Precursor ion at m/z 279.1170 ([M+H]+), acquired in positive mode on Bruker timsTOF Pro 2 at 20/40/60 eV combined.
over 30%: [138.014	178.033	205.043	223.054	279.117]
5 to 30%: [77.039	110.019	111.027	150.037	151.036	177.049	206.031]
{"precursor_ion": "C14H19N2O2S+", "fragments": "223.054 C10H11N2O2S+; 205.043 C10H9N2OS+; 178.033 C9H8NOS+; 177.049 C9H9N2S+; 150.037 C8H8NS+", "formula": "C14H18N2O2S", "smiles": "CCC(C)NC(=O)Cc1nc(-c2ccco2)c(C)s1"}
